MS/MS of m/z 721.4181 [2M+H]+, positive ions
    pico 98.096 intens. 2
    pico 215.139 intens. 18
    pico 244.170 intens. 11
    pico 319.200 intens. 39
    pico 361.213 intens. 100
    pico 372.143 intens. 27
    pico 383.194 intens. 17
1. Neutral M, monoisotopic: 360.2049
2. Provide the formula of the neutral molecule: C20H28N2O4
3. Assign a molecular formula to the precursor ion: C40H57N4O8+
4. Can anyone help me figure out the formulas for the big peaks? 361.213 C20H29N2O4+, 319.200 C18H27N2O3+, 215.139 C10H19N2O3+
5. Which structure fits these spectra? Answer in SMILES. N(CC(=O)O)(C(C)=O)C1CCCN(C(=O)CCCc2ccccc2)CC1
6. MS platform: Bruker timsTOF Pro 2
7. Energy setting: 40 eV
8. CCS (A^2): 264.9
